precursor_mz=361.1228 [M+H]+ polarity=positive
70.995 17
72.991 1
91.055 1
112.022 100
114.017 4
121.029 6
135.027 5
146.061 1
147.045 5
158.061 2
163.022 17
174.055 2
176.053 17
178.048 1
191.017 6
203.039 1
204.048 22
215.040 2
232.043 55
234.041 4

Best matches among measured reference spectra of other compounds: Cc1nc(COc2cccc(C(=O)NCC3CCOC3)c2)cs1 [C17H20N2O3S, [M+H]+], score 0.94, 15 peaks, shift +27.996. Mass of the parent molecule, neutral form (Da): 360.1144. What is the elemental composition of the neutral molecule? C18H20N2O4S. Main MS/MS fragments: 232.043 C12H10NO2S+; 204.048 C11H10NOS+; 176.053 C10H10NS+; 147.045 C9H7O2+; 121.029 C7H5O2+; 114.017 C4H4NO3+; 112.022 C5H6NS+. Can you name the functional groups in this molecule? carboxylic acid; amide; benzene ring; piperidine; thiazole. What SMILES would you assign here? Cc1nc(COc2cccc(C(=O)N3CCCC(C(=O)O)C3)c2)cs1. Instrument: Bruker timsTOF Pro 2. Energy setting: 40 eV. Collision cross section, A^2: 179.4.
